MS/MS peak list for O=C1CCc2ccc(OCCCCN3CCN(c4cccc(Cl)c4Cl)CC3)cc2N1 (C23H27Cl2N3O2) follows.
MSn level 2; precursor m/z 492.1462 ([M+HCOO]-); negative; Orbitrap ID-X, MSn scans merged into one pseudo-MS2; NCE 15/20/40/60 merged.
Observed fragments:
|m/z|интенсивность|отнесение|
|-----|-----|-----|
|44.998|1000||
|120.045|56|C7H6NO-|
|133.053|468||
|160.040|179|C9H6NO2-|
|161.048|646||
|162.055|249|C9H8NO2-|
|446.141|602|C23H26Cl2N3O2-|
